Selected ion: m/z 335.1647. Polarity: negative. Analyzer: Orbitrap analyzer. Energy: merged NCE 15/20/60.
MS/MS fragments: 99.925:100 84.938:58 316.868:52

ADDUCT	[M+Cl]-
FORMULA	C17H24N4O
